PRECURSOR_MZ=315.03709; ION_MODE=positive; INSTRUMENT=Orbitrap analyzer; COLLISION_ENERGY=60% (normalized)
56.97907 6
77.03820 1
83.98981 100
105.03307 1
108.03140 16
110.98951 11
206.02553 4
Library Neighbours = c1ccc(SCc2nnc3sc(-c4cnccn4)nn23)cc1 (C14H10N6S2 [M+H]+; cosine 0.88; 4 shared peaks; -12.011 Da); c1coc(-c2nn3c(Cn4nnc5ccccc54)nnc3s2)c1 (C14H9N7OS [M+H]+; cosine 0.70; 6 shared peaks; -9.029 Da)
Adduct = [M+H]+
Formula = C14H10N4OS2
Smiles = c1ccc(SCc2nnc3sc(-c4ccco4)nn23)cc1
